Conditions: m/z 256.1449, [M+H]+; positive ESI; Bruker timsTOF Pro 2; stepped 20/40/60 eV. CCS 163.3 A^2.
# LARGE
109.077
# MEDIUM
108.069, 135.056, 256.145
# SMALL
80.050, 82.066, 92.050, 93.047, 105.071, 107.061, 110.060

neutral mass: 255.1372
precursor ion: C15H18N3O+
formula: C15H17N3O
smiles: Cc1ccccc1CNC(=O)Nc1ccncc1C
name: 3-[(2-methylphenyl)methyl]-1-(3-methylpyridin-4-yl)urea
